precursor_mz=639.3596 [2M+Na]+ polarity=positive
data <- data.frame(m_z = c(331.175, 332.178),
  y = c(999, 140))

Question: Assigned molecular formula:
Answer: C15H24N4O3
Question: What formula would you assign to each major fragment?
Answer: 331.175 C15H24N4NaO3+
Question: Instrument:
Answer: Bruker timsTOF Pro 2
Question: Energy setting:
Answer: 40 eV
Question: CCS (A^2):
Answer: 262.4
